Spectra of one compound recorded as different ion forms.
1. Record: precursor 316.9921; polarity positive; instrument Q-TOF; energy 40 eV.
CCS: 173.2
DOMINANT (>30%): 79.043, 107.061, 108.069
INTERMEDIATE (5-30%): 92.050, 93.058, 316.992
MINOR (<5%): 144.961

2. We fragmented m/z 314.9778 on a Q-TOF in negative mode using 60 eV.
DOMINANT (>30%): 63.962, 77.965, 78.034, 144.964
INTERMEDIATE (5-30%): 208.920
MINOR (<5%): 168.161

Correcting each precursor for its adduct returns 315.9848 from 316.9921 as [M+H]+; 315.9851 from 314.9778 as [M-H]-.
Q: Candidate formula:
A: C12H10Cl2N2O2S
Q: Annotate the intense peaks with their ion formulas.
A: from the [M-H]- precursor, 78.034 C5H4N-, 77.965 NO2S-, 63.962 O2S-
Q: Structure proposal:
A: O=S(=O)(NCc1cccnc1)c1ccc(Cl)c(Cl)c1
